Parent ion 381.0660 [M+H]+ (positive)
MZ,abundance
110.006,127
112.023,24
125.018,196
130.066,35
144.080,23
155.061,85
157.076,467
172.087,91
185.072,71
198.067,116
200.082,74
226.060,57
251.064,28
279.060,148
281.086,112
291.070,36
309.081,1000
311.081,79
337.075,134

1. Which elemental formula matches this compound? C18H12N4O4S
2. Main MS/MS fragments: 309.081 C16H13N4OS+, 291.070 C16H11N4S+, 281.086 C15H13N4S+, 130.066 C9H8N+
3. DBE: 15
4. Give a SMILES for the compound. O=C(O)C12CCC(=O)N1c1ccccc1-c1nc(=O)c(-c3cccs3)nn12
5. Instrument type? Bruker timsTOF Pro 2
6. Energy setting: 40 eV
7. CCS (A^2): 180.9
